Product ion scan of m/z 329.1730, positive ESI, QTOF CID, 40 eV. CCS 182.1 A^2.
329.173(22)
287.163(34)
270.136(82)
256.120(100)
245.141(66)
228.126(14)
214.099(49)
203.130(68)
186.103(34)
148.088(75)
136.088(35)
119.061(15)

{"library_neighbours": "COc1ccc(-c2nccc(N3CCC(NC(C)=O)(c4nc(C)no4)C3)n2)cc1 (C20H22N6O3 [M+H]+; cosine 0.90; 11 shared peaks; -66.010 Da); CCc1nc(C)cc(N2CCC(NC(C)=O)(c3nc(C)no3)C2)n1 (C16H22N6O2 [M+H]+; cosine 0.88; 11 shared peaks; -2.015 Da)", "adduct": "[M+H]+", "neutral_mass": "328.1648", "formula": "C16H20N6O2", "fragments": "270.136 C14H16N5O+; 256.120 C13H14N5O+; 148.088 C8H10N3+", "groups": "amide, pyrrolidine, pyrimidine", "smiles": "CC(=O)NC1(c2nc(C)no2)CCN(c2ccnc(C3CC3)n2)C1", "name": "N-[1-(2-cyclopropylpyrimidin-4-yl)-3-(3-methyl-1,2,4-oxadiazol-5-yl)pyrrolidin-3-yl]acetamide"}
